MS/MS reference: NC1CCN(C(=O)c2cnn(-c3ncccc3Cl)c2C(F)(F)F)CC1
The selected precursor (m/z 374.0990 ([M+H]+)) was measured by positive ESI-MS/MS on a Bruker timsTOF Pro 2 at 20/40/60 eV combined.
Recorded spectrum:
111.9953   30 = C5H3ClN+
179.0014   9
206.9943   3
225.9987   3
246.0048   4 = C9H4ClF3N3+
253.9935   13 = C10H3ClF2N3O+
273.9996   100 = C10H4ClF3N3O+
337.0666   6 = C15H12ClF2N4O+
354.0933   2 = C15H15ClF2N5O+
357.0728   23 = C15H13ClF3N4O+
374.0995   24 = C15H16ClF3N5O+
Ion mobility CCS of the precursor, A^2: 177.7
